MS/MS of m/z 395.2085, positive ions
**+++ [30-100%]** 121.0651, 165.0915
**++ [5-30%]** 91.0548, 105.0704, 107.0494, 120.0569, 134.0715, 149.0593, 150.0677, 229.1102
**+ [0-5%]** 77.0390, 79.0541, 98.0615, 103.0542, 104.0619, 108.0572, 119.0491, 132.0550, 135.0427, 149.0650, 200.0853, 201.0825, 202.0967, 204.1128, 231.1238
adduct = [M+H]+
formula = C22H26N4O3
diagnostic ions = 121.0651 = methoxybenzyl, 107.0494 = hydroxybenzyl, 91.0548 = benzyl/tropylium, 77.0390 = phenyl
groups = methoxy, benzene ring, pyridine, pyrimidine
smiles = c1(CN(C)c2ccc(-c3nc(C)c(C)c(=O)[nH]3)cn2)cc(OC)c(OC)cc1C
instrument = Bruker timsTOF Pro 2
collision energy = 60 eV
ccs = 209.1
